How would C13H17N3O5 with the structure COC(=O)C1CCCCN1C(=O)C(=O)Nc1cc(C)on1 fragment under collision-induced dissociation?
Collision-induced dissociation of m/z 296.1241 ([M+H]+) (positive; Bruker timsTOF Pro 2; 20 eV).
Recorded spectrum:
# mass/charge | Rel. Int. | Ion
84.081 | 0.783 | C5H10N+
125.035 | 0.329 | C5H5N2O2+
142.087 | 0.706 | C7H12NO2+
144.102 | 0.131 | C7H14NO2+
170.082 | 0.028 | C8H12NO3+
236.103 | 1.000 | C11H14N3O3+
264.098 | 0.144 | C12H14N3O4+
Ion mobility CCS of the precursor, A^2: 168.1
